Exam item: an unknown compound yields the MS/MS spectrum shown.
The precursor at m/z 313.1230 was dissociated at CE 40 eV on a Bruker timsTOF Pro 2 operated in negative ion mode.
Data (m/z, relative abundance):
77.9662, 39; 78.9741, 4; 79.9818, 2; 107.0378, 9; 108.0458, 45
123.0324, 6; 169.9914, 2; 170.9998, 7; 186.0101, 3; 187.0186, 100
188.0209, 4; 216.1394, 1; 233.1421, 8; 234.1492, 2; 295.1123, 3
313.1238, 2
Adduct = [M-H]-
Neutral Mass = 314.1300
Fragments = 233.1421 C14H19NO2-, 187.0186 C6H7N2O3S-, 108.0458 C6H6NO-, 107.0378 C6H5NO-, 77.9662 NO2S-
Formula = C14H22N2O4S
Groups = amide, phenol, sulfonamide, benzene ring
Smiles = c1(S(N)(=O)=O)ccc(O)c(NC(=O)C(CCC)CCC)c1
Name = N-(2-hydroxy-5-sulfamoylphenyl)-2-propylpentanamide
